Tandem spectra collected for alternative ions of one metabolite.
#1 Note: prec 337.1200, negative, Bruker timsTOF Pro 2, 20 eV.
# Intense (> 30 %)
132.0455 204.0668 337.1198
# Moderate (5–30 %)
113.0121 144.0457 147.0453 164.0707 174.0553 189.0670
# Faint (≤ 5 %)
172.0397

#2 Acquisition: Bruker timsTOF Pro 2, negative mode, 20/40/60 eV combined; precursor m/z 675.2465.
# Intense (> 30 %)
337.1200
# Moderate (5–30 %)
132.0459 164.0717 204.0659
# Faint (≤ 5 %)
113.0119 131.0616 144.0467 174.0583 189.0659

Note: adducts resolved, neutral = 338.1273 from 337.1200 as [M-H]-; 338.1269 from 675.2465 as [2M-H]-.
Q: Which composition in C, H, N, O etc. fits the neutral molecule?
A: C19H18N2O4
Q: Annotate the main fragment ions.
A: from the [M-H]- precursor, 204.0668 C11H10NO3-, 189.0670 C10H9N2O2-, 164.0707 C9H10NO2-, 132.0455 C8H6NO-, 113.0121 C4H3NO3-
Q: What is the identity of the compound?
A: 2-{2-[4-(cyanomethyl)phenoxy]acetamido}-3-phenylpropanoic acid
Q: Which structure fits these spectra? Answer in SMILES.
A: N#CCc1ccc(OCC(=O)NC(Cc2ccccc2)C(=O)O)cc1
